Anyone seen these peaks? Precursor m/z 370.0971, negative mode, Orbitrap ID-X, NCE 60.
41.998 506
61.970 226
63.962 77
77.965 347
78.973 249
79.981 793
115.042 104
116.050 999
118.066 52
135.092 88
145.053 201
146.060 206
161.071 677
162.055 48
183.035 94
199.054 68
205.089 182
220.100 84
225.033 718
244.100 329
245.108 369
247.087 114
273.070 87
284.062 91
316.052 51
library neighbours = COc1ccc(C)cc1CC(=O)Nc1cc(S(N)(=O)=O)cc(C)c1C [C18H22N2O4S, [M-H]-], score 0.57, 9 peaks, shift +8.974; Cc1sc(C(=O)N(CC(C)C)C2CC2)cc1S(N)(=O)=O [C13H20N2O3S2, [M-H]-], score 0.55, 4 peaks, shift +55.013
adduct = [M-H]-
candidate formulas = C11H20Cl2FN7O2 (+1.1 ppm), C17H17N5O3S (-2.2 ppm), C17H23ClNO4P (-2.5 ppm); 58 CHNOPSFCl formulas within 5 ppm
formula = C17H17N5O3S
smiles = Cc1cc(S(N)(=O)=O)cc(NC(=O)c2cccc(-n3ccnn3)c2)c1C
